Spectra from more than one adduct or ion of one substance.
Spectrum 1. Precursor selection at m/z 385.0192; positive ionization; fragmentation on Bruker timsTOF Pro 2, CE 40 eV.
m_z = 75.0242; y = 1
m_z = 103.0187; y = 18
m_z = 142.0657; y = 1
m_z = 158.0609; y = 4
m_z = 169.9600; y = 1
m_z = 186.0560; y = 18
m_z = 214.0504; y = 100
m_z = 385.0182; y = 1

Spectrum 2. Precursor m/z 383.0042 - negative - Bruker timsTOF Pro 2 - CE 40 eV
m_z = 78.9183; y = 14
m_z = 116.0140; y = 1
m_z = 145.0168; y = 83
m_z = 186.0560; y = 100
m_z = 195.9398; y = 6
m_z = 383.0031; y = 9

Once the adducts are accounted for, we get 384.0119 from 385.0192 as [M+H]+; 384.0115 from 383.0042 as [M-H]-.
Predicted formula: C18H13BrN2O3. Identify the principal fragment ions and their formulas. from the [M-H]- precursor, 195.9398 C7H3BrNO-; 186.0560 C11H8NO2-; 145.0168 C8H3NO2-; 78.9183 Br-. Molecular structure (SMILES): C=CCN1C(=O)c2ccc(C(=O)Nc3ccc(Br)cc3)cc2C1=O. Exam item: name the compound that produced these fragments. N-(4-bromophenyl)-1,3-dioxo-2-(prop-2-en-1-yl)-2,3-dihydro-1H-isoindole-5-carboxamide.
